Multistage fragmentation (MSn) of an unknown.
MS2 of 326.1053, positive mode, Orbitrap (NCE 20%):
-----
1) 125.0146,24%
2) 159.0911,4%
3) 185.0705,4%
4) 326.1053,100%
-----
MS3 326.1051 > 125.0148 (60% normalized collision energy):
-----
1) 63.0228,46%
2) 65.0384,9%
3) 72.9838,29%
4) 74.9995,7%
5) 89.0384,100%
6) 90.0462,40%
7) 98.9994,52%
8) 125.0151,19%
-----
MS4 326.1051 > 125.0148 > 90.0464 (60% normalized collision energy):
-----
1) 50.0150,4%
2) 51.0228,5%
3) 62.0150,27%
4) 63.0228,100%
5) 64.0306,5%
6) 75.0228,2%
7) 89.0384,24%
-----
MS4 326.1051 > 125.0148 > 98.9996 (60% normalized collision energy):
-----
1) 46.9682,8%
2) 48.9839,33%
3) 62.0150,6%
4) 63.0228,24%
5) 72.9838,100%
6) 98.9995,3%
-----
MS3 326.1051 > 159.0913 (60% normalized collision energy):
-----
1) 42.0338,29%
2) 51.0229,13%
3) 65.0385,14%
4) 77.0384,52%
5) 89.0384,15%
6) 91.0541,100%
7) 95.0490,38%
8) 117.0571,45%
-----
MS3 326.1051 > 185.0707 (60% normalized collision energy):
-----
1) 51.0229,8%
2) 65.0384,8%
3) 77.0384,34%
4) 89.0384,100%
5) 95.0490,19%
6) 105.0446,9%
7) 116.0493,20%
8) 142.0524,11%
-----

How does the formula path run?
C18H17ClN3O+ -(C11H11N3O)-> C7H6Cl+ -(Cl)-> C7H6+
C18H17ClN3O+ -(C11H11N3O)-> C7H6Cl+ -(C2H2)-> C5H4Cl+
C18H17ClN3O+ -(C8H6ClNO)-> C10H11N2+
C18H17ClN3O+ -(C7H8ClN)-> C11H9N2O+
- Selected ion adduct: [M+H]+
- Molecular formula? C18H16ClN3O
- SMILES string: Cc1cc(C(=O)NCc2ccc(Cl)cc2)n(-c2ccccc2)n1
- Name: N-[(4-CHLOROPHENYL)METHYL]-3-METHYL-1-PHENYL-1H-PYRAZOLE-5-CARBOXAMIDE
